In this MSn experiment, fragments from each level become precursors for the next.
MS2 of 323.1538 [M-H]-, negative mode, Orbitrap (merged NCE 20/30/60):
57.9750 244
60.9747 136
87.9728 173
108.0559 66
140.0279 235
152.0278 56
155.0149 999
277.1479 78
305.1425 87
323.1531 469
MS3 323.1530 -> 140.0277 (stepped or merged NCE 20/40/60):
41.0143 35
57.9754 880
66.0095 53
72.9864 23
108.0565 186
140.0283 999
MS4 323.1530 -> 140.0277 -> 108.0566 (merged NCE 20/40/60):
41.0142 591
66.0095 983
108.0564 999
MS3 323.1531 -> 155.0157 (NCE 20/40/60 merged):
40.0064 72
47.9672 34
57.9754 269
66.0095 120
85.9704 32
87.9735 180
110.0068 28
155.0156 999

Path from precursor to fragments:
C15H23N4O2S- -(C10H17NO2)-> C5H6N3S- -(S)-> C5H6N3-
C15H23N4O2S- -(C10H18NO)-> C5H5N3OS-
formula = C15H24N4O2S
smiles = CC1CCCC(NC(=O)C[S+]([O-])c2n[nH]c(C3CC3)n2)C1C
